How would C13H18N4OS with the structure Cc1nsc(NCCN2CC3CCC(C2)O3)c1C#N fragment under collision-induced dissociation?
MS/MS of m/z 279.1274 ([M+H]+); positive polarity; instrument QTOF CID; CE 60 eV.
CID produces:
70.9960;19 | 77.0394;25 = C6H5+ | 79.0555;21 = C6H7+ | 80.0505;37 = C5H6N+ | 81.0457;20 | 82.0659;19 = C5H8N+ | 83.9911;29 | 84.9989;59 | 92.0375;24 | 93.0453;26 | 94.0655;42 = C6H8N+ | 96.0815;29 = C6H10N+ | 98.0065;100 = C4H4NS+ | 105.0453;19 | 125.0172;30 = C5H5N2S+ | 132.0561;27 | 139.0330;30 = C6H7N2S+ | 140.1080;18 = C8H14NO+ | 151.0206;20 | 166.0441;26 = C7H8N3S+
Ion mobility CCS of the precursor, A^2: 162.4
